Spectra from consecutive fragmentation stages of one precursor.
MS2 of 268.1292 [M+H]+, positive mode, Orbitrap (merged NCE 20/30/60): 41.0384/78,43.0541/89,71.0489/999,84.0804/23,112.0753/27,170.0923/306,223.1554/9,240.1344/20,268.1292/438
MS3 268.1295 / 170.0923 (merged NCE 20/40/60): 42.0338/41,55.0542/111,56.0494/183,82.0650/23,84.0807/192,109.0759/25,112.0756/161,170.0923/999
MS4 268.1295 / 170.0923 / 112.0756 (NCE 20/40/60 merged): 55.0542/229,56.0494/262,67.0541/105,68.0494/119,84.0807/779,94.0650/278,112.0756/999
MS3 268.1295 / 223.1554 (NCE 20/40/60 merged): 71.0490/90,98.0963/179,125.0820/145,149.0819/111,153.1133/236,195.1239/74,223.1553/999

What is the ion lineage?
C12H18N3O4+, minus C5H6O2 gives C7H12N3O2+, minus CH2N2O gives C6H10NO+
{"formula": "C12H17N3O4", "smiles": "O=C(C1CCCO1)N1CCC(c2n[nH]c(=O)o2)CC1", "name": "5-[1-(oxolane-2-carbonyl)piperidin-4-yl]-2,3-dihydro-1,3,4-oxadiazol-2-one"}
